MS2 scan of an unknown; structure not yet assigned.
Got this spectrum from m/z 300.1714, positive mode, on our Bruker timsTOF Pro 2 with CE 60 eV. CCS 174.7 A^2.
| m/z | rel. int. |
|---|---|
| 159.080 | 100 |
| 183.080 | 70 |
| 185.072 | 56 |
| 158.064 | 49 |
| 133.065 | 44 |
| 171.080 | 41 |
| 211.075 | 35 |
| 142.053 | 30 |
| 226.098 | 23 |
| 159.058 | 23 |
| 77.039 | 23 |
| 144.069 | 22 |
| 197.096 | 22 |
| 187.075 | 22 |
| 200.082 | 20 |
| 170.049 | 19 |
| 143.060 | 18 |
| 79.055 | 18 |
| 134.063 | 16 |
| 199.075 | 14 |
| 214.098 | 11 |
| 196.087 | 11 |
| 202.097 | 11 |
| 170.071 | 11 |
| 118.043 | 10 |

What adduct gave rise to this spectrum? [M+H]+
Top-ranked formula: C17H21N3O2
Proposed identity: 2-({[4-(4-methoxyphenyl)pyrimidin-2-yl]amino}methyl)pent-4-en-1-ol
Give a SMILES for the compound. C=CCC(CO)CNc1nccc(-c2ccc(OC)cc2)n1
